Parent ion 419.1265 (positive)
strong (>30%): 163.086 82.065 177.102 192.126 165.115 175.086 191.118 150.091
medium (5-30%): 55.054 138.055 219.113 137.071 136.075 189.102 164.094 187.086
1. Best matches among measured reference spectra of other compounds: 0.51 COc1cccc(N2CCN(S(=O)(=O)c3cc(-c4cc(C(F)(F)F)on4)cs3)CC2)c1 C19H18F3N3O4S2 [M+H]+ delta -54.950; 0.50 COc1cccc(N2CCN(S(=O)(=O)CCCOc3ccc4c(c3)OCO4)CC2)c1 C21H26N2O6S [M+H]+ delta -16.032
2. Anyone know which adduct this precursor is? [M+H]+
3. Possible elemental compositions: C17H26ClF3O4S (0.0 ppm), C13H16F6N6O3 (+1.0 ppm), C23H19ClN4O2 (-1.0 ppm), C17H20F2N2O8 (+1.1 ppm), C20H22N2O6S (-1.5 ppm); 109 CHNOPSFCl formulas within 5 ppm
4. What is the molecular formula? C20H22N2O6S
5. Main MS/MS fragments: 177.102 C10H13N2O+, 163.086 C9H11N2O+, 82.065 C5H8N+
6. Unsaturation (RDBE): 11
7. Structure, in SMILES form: COc1cc(NS(=O)(=O)c2ccc3c(c2)OCCO3)ccc1N1CCCCC1=O
8. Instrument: Orbitrap ID-X
9. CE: 60% (normalized)
